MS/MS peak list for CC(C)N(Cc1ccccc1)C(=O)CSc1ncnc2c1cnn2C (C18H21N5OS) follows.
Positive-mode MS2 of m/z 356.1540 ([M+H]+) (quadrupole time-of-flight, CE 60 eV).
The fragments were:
Dominant:
91.0544 133.0513 179.0391
Intermediate:
139.0201
Minor:
120.0559 150.0125 152.0279 181.0355
